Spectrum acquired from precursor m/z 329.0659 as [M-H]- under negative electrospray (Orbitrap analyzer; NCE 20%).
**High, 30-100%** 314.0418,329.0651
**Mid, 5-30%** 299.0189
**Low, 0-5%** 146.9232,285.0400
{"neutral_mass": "330.0740", "candidate_formulas": "C10H16F6O3S (+2.2 ppm), C17H14O7 (-2.4 ppm), C10H19O10P (+4.8 ppm), C12H16FN4O2PS (+4.9 ppm); 46 CHNOPSFCl formulas within 5 ppm", "formula": "C17H14O7", "precursor_ion": "C17H13O7-", "class": "Anthraquinones", "smiles": "COc1c(O)cc2c(c1O)C(=O)c1c(cc(C)c(O)c1OC)C2=O", "name": "Aurantio-obtusin"}
